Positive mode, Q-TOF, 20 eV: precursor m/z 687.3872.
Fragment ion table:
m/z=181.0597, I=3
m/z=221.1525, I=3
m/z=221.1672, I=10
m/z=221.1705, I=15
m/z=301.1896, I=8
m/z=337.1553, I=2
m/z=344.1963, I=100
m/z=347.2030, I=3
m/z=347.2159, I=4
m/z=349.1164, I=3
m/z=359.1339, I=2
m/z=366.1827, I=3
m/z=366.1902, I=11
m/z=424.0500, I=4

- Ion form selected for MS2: [2M+H]+
- Which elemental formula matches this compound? C19H25N3O3
- Assign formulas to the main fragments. 344.1963 C19H26N3O3+; 181.0597 C8H9N2O3+
- How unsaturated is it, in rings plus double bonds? 9
- Anyone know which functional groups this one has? amide; urea; benzene ring; furan
- Report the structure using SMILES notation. Cc1ccccc1C(C)(C)CNC(=O)CNC(=O)NCc1ccco1
